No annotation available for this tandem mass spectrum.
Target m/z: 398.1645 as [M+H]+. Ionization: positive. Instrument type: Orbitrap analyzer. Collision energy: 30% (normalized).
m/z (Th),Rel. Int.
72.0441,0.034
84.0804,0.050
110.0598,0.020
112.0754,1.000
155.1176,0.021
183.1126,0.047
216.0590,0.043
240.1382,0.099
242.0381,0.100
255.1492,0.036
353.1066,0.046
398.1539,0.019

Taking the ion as [M+H]+, the neutral mass is 398.1645 - 1.0073 = 397.1572 Da.
For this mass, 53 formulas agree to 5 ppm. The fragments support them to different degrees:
C20H23N5O2S -0.1 ppm, 100%
C14H22F3N5O5 -0.2 ppm, 100%
C19H25ClFN3O3 +0.9 ppm, 100%
C17H21F2N5O4 +2.7 ppm, 100%
The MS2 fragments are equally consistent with C20H23N5O2S and with C14H22F3N5O5; C20H23N5O2S is the formula (-0.1 ppm, RDBE 12).
Annotated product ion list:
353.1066 C18H17N4O2S+, loss of dimethylamine or ethylamine (C2H7N)
242.0381 C12H8N3OS+, loss of C8H16N2O
216.0590 C11H10N3S+, loss of C9H14N2O2
183.1126 C9H15N2O2+, loss of C11H9N3S
112.0754 C6H10NO+, loss of C14H14N4OS
84.0804 C5H10N+, loss of C15H14N4O2S; tetrahydropyridinium (piperidine type)
72.0441 C3H6NO+, loss of C17H18N4OS
Assign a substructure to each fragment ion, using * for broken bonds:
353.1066 *C(=O)N1CCC(C(=O)Nc2ncc(Cc3ccc(C#N)cc3)s2)CC1
242.0381 *C(=O)Nc1ncc(Cc2ccc(C#N)cc2)s1
216.0590 *Nc1ncc(Cc2ccc(C#N)cc2)s1
183.1126 *C(=O)C1CCN(C(=O)N(C)C)CC1
Record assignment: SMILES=CN(C)C(=O)N1CCC(C(=O)Nc2ncc(Cc3ccc(C#N)cc3)s2)CC1; formula=C20H23N5O2S
